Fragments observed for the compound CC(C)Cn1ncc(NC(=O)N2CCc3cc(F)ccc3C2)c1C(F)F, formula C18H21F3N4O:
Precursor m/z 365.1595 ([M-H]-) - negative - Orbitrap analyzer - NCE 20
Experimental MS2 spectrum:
mz	133.0275	148.0873	168.0936	176.0512	178.0981	188.0996	297.1516	298.1354	325.1465	365.1591
Abundance	3	5	8	4	4	4	20	2	33	100
